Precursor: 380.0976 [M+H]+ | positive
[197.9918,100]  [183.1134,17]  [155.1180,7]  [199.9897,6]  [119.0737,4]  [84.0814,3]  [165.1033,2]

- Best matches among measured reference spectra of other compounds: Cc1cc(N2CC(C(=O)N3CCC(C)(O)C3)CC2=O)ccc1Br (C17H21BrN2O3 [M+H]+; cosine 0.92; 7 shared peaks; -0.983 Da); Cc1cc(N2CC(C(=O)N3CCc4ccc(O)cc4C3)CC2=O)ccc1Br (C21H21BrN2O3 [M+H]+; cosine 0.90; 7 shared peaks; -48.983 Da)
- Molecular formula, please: C17H22BrN3O2
- Exercise: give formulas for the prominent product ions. 197.9918 C8H9BrN+; 183.1134 C9H15N2O2+; 155.1180 C8H15N2O+; 119.0737 C8H9N+
- Structural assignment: Cc1cc(N2CC(C(=O)N3CCC(CN)C3)CC2=O)ccc1Br
- So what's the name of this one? 4-[3-(aminomethyl)pyrrolidine-1-carbonyl]-1-(4-bromo-3-methylphenyl)pyrrolidin-2-one
- Which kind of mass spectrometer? Bruker timsTOF Pro 2
- Collision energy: 40 eV
- CCS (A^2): 182.2
